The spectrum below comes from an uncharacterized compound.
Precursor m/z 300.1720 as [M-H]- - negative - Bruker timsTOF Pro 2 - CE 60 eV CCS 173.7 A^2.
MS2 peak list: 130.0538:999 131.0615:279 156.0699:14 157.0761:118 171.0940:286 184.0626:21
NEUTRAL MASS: 301.1790
PRECURSOR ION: C17H22N3O2-
FRAGMENTS: 171.0940 C11H11N2-, 157.0761 C10H9N2-, 131.0615 C8H7N2-, 130.0538 C8H6N2-
FORMULA: C17H23N3O2
RDBE: 8
GROUPS: amide; alcohol; benzene ring; imidazole
SMILES: CC(C)(Cc1nc2ccccc2[nH]1)C(=O)NCC(O)C1CC1
NAME: 3-(1H-1,3-benzodiazol-2-yl)-N-(2-cyclopropyl-2-hydroxyethyl)-2,2-dimethylpropanamide
